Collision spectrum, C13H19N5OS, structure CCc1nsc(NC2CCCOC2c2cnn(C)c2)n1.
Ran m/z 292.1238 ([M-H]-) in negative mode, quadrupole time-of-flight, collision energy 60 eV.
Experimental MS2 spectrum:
**Tall [over 30%]** 119.0357 / 81.0453 [C4H5N2-]
**Medium [5 to 30%]** 205.1141 / 205.1107 / 133.0539 / 133.0494 / 119.0381 / 118.0406 [C6H4N3-] / 104.0381 [C6H4N2-] / 95.0225 / 92.0258
**Short [up to 5%]** 106.0394
CCS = 170.8
